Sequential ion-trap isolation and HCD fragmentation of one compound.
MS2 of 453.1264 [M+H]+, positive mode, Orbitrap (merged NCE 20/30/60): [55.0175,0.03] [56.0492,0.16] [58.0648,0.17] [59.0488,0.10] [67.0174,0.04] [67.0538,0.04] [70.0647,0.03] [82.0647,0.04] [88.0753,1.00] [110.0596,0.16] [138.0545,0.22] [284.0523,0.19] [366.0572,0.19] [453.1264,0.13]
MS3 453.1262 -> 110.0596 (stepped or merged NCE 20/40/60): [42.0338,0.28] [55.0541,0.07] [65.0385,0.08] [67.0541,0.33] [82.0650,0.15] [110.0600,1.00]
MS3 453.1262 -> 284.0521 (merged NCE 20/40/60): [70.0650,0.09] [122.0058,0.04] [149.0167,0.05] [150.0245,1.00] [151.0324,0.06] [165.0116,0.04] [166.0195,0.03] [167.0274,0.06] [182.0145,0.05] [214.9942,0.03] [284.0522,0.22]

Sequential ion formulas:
C19H25N4O5S2+ -(C13H17N3O4S2)-> C6H8NO+
C19H25N4O5S2+ -(C8H11NO3)-> C11H14N3O2S2+
What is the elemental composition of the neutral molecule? C19H24N4O5S2
Molecular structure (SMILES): COCCN1CC(C(=O)Nc2nc3ccc(S(=O)(=O)N4CCCC4)cc3s2)CC1=O
